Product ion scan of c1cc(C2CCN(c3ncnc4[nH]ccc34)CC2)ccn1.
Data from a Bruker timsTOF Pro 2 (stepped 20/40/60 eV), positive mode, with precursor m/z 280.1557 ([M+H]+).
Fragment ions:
<pre>
280.1560 [100] [C16H18N5+],
147.0668 [19] [C7H7N4+],
120.0812 [19] [C8H10N+],
118.0406 [17] [C6H4N3+],
146.0967 [10] [C10H12N+],
161.0822 [8] [C8H9N4+],
80.0497 [6] [C5H6N+]
</pre>
CCS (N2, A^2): 171.0
